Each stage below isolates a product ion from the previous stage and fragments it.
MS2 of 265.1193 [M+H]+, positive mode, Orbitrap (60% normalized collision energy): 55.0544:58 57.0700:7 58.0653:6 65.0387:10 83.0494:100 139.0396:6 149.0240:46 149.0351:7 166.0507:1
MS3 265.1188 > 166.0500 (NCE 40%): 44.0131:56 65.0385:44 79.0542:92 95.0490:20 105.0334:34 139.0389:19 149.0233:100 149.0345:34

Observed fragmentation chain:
C13H17N2O4+ -(C5H9NO)-> C8H8NO3+
1. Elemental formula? C13H16N2O4
2. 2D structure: CC(C)(CC(N)=O)NC(=O)c1ccc(C(=O)O)cc1
3. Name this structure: 4-[(1-carbamoyl-2-methylpropan-2-yl)carbamoyl]benzoic acid
